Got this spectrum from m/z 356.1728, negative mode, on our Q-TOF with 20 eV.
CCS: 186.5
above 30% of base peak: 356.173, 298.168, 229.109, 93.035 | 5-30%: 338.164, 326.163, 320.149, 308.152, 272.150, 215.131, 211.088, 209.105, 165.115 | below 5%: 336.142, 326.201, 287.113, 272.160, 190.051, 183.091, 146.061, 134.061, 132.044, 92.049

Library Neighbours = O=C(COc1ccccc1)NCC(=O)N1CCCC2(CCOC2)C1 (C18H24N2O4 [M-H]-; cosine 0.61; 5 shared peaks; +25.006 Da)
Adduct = [M-H]-
Formula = C18H23N5O3
Fragments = 338.164 C18H20N5O2-; 326.163 C17H20N5O2-; 298.168 C16H20N5O-; 165.115 C8H13N4-; 93.035 C6H5O-
Smiles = Cn1cc(N2CCN(C(=O)CNC(=O)COc3ccccc3)CC2)cn1
Name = N-{2-[4-(1-methyl-1H-pyrazol-4-yl)piperazin-1-yl]-2-oxoethyl}-2-phenoxyacetamide
